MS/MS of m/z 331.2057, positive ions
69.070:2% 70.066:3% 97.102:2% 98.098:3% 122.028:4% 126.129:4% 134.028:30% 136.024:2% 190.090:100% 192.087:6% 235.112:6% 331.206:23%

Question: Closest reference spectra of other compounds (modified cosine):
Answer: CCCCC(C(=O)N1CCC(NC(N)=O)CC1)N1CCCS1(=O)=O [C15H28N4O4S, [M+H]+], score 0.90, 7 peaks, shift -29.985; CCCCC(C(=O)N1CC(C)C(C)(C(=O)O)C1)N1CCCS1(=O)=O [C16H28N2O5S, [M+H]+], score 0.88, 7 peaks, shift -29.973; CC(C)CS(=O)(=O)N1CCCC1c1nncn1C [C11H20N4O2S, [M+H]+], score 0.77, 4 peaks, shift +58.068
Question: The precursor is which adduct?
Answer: [M+H]+
Question: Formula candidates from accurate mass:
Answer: C24H26O (+0.2 ppm), C16H30N2O3S (+2.1 ppm), C18H28F2O3 (-6.7 ppm), C17H31O4P (+7.4 ppm); 22 CHNOPSFCl formulas within 10 ppm
Question: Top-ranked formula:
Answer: C16H30N2O3S
Question: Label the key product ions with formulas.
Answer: 235.112 C9H19N2O3S+, 190.090 C8H16NO2S+, 134.028 C4H8NO2S+, 126.129 C8H16N+, 122.028 C3H8NO2S+, 98.098 C6H12N+
Question: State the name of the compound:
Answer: 2-(1,1-dioxo-1lambda6,2-thiazolidin-2-yl)-N-(3-methylcyclohexyl)hexanamide
Question: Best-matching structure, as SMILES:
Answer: CCCCC(C(=O)NC1CCCC(C)C1)N1CCCS1(=O)=O
Question: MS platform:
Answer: Bruker timsTOF Pro 2
Question: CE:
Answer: 20/40/60 eV combined
Question: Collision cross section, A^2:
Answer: 182.2
